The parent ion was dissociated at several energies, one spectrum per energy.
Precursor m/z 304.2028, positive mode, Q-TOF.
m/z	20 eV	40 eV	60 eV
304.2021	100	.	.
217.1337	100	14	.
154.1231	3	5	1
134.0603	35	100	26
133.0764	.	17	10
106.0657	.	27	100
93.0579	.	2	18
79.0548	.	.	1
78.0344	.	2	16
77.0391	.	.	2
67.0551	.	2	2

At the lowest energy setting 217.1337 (C13H17N2O+) is the base peak; at the highest, 106.0657 (C7H8N+) is.
Q: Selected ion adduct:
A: [M+H]+
Q: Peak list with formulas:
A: 217.1337 C13H17N2O+, 134.0603 C8H8NO+, 133.0764 C8H9N2+, 106.0657 C7H8N+, 93.0579 C6H7N+, 78.0344 C5H4N+
Q: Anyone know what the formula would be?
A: C17H25N3O2
Q: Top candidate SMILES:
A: O=C(CCc1ccccn1)NC1CCCC1N1CCC(O)C1
